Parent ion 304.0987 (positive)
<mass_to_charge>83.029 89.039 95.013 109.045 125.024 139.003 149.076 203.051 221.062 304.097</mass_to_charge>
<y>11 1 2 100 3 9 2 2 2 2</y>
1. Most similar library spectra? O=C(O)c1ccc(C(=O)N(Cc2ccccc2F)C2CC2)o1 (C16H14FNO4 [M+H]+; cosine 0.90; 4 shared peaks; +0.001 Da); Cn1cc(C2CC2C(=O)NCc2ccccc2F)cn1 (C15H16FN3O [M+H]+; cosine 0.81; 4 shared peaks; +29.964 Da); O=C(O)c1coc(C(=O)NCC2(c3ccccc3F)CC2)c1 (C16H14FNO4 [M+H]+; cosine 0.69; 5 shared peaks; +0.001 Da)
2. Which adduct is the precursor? [M+H]+
3. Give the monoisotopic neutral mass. 303.0907
4. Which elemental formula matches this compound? C16H14FNO4
5. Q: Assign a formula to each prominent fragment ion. 139.003 C6H3O4+; 109.045 C7H6F+
6. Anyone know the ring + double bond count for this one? 10
7. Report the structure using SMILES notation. O=C(O)c1ccc(C(=O)N(Cc2cccc(F)c2)C2CC2)o1
8. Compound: 5-{cyclopropyl[(3-fluorophenyl)methyl]carbamoyl}furan-2-carboxylic acid
9. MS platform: Bruker timsTOF Pro 2
10. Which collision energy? stepped 20/40/60 eV
11. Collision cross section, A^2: 167.2
